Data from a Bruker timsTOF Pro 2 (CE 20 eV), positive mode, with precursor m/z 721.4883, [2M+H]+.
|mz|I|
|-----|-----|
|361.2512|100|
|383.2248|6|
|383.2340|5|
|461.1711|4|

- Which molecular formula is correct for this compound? C21H32N2O3
- What's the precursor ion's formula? C42H65N4O6+
